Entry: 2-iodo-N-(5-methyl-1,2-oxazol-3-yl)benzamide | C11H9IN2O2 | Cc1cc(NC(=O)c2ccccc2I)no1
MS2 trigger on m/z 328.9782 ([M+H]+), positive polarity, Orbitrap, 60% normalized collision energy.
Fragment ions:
strong (>30%): 230.9294 94.0405
medium (5-30%): 220.9444 104.0247 76.0300
weak (<5%): 202.9341
